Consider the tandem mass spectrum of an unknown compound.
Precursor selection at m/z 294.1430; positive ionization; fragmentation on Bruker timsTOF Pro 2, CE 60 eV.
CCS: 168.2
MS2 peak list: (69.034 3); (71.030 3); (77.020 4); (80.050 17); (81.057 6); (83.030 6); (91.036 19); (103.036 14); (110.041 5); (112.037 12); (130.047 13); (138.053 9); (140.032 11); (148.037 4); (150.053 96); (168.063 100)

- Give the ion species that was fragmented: [M+H]+
- Formula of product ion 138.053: C5H7F3N+
- Formula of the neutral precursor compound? C12H18F3N3O2
- SMILES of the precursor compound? o1nc(C(C)(C)C)nc1CN1CCC(O)(C(F)(F)F)C1
- Record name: 1-[(3-tert-butyl-1,2,4-oxadiazol-5-yl)methyl]-3-(trifluoromethyl)pyrrolidin-3-ol
